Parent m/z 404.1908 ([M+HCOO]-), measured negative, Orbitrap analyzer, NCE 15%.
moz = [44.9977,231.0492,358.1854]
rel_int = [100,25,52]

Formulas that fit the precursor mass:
C16H32F3NS2 (-0.6 ppm), C18H30FNO3S (-1.2 ppm), C21H29NO2S (+1.9 ppm), C16H24F3N5O (-1.9 ppm), C16H30ClN5S (+4.3 ppm); 19 CHNOPSFCl formulas within 5 ppm
Identify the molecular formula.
C16H24F3N5O
Connectivity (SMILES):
CC1(C)CCCN(C(=O)NCCNc2nccc(C(F)(F)F)n2)CC1
Molecule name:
4,4-dimethyl-N-(2-{[4-(trifluoromethyl)pyrimidin-2-yl]amino}ethyl)azepane-1-carboxamide
